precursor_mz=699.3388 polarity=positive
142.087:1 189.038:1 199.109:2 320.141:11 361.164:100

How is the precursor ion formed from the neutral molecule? [2M+Na]+
Neutral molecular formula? C19H22N4O2
Note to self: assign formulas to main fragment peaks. 361.164 C19H22N4NaO2+
Substructures: amide; benzene ring
Compound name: N2-[(1R)-7-(propan-2-yl)-1,2,3,4-tetrahydronaphthalen-1-yl]pyrazine-2,3-dicarboxamide
Predicted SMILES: CC(C)c1ccc2c(c1)C(NC(=O)c1nccnc1C(N)=O)CCC2
Instrument: Bruker timsTOF Pro 2
Energy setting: 40 eV
CCS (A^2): 259.9
